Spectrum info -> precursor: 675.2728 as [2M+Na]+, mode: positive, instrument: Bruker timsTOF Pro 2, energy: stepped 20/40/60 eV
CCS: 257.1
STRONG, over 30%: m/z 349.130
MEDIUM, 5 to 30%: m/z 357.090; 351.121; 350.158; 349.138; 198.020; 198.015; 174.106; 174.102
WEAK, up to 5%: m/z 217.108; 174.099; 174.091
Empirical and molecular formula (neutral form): C14H22N4O3S
Precursor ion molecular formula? C28H44N8NaO6S2+
Assign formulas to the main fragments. 198.020 C6H9NNaO3S+
Structure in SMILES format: c1cc(NC(=O)NC2(C)CCS(=O)(=O)C2)nnc1C(C)(C)C
What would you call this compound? 1-(6-tert-butylpyridazin-3-yl)-3-(3-methyl-1,1-dioxo-1lambda6-thiolan-3-yl)urea
